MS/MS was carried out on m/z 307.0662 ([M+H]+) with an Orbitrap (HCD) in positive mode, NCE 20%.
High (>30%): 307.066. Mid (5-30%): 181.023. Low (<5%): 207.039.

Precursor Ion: C13H12FN4O2S+
Formula: C13H11FN4O2S
Rdbe: 10
Groups: imide, urea, benzene ring, thiazole, aryl fluoride
Name: 3-[1-(4-Fluoro-1,3-benzothiazol-2-yl)azetidin-3-yl]imidazolidine-2,4-dione
Smiles: O=C1CNC(=O)N1C1CN(c2nc3c(F)cccc3s2)C1
